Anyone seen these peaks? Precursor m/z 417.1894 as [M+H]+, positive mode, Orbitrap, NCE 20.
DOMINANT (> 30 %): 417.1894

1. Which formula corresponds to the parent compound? C22H23F3N4O
